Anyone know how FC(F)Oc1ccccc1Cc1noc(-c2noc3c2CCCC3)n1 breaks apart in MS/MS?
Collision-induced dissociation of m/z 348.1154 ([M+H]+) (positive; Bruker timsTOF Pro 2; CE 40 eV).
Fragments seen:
strong (>30%): 150.0556
medium (5-30%): 77.0391 [C6H5+] 107.0495 [C7H7O+] 109.0452 [C7H6F+] 130.0529 [C8H6N2+] 131.0612 132.0450 157.0437 158.0484 159.0557 [C9H7N2O+]
weak (<5%): 94.0655 [C6H8N+] 104.0501
Collision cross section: 176.7
